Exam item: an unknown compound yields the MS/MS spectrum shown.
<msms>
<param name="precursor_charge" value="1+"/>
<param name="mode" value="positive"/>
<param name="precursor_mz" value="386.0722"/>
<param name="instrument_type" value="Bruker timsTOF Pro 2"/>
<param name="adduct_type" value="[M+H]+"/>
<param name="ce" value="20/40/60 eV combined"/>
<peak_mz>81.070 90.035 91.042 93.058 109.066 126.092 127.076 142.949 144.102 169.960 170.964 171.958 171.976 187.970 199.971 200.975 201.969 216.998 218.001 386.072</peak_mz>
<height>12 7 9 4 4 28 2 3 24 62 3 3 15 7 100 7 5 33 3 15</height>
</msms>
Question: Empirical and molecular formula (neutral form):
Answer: C15H20BrN3O4
Question: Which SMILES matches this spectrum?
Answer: COc1ncc(Br)cc1CNC(=O)NC1CCC(C(=O)O)CC1
